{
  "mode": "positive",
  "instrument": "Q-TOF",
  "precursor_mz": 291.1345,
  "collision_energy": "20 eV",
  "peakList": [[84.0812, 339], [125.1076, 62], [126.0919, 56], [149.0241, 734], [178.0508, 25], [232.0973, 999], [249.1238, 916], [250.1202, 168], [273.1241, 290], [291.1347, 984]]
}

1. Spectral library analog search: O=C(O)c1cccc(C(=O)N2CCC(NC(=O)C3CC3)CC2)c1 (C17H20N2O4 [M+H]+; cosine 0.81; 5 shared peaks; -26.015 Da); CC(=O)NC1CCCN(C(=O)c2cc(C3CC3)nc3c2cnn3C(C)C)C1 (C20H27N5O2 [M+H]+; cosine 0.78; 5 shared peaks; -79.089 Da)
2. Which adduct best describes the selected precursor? [M+H]+
3. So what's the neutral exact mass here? 290.1267
4. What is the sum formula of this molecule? C15H18N2O4
5. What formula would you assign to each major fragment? 273.1241 C15H17N2O3+; 249.1238 C13H17N2O3+; 232.0973 C13H14NO3+; 149.0241 C8H5O3+; 126.0919 C7H12NO+; 125.1076 C7H13N2+; 84.0812 C5H10N+
6. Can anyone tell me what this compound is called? 4-(3-acetamidopiperidine-1-carbonyl)benzoic acid
7. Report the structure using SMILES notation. CC(=O)NC1CCCN(C(=O)c2ccc(C(=O)O)cc2)C1
